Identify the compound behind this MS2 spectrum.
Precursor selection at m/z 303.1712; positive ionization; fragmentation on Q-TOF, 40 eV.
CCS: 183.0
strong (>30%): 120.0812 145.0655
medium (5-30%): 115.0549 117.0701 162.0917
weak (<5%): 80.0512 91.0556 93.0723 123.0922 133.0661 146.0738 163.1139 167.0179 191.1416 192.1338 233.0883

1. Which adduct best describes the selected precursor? [M+H-NH3]+
2. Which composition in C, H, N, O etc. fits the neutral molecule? C17H25N3O3
3. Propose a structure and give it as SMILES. c1(C(CC(=O)NC(C(N)=O)C(C)C)NC(C)=O)ccc(C)cc1
